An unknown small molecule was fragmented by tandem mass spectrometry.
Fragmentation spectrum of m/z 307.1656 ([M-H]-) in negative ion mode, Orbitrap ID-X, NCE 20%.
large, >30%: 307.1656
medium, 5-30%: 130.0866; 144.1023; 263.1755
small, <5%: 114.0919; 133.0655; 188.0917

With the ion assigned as [M-H]-, the free molecule has mass 307.1656 + 1.0073 = 308.1729.
My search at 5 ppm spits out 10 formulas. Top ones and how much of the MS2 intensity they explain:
C11H25ClN6O2 +0.4 ppm, 88%
C10H25N6O3P +1.0 ppm, 94%
C16H24N2O4 -2.4 ppm, 100%
C9H24N8O2S -4.6 ppm, 88%
The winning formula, C16H24N2O4, shows a -2.4 ppm deviation and RDBE 6.
Taking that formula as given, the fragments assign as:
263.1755 C15H23N2O2-, loss of carbon dioxide (CO2)
144.1023 C7H14NO2-, loss of C9H9NO2
130.0866 C6H12NO2-, loss of C10H11NO2
Explained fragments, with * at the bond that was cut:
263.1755 *C(CC(C)C)NC(=O)C(O)C(N)Cc1ccccc1
144.1023 *C(CC(C)C)NC(=O)C(*)O
130.0866 *NC(CC(C)C)C(=O)O
Anyone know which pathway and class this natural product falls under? Amino acids and Peptides > Small peptides > Dipeptides
Identify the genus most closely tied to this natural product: Streptomyces
These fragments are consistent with Bestatin, C16H24N2O4 (N(C(=O)C(O)C(N)Cc1ccccc1)C(CC(C)C)C(=O)O).
